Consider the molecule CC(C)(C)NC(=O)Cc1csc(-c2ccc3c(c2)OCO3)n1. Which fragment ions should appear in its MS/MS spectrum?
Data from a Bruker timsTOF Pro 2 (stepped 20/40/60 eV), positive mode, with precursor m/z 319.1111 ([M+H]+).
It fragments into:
[
70.997 3
148.040 19
188.018 3 = C10H6NOS+
218.028 100 = C11H8NO2S+
245.039 5 = C12H9N2O2S+
246.024 14 = C12H8NO3S+
263.050 77 = C12H11N2O3S+
319.112 37 = C16H19N2O3S+
]
Collision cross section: 178.2
